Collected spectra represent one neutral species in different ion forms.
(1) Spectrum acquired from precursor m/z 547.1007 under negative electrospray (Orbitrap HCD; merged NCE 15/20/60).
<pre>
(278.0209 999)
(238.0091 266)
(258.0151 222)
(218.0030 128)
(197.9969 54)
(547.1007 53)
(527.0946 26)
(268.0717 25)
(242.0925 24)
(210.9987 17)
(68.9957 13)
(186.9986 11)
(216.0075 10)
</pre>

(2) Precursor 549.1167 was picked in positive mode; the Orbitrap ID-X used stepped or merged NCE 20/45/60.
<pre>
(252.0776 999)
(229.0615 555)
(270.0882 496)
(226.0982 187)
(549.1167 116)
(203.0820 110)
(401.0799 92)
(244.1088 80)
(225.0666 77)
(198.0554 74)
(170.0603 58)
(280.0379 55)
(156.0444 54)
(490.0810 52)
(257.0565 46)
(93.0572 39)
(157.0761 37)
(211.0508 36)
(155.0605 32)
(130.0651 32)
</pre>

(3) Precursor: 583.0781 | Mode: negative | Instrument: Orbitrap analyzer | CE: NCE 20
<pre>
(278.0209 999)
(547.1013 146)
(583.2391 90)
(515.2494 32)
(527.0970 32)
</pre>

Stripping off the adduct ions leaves 548.1080 from 547.1007 as [M-H]-; 548.1094 from 549.1167 as [M+H]+; 548.1087 from 583.0781 as [M+Cl]-.
- Composition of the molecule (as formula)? C23H16F8N4O3
- Major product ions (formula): from the [M-H]- precursor, 278.0209 C9H4F8N-, 258.0151 C9H3F7N-, 238.0091 C9H2F6N-, 218.0030 C9HF5N-
- SMILES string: CNC(=O)c1cc(Oc2ccc(NC(=O)Nc3cc(C(F)(C(F)(F)F)C(F)(F)F)ccc3F)cc2)ccn1
- Identity: APS6-45
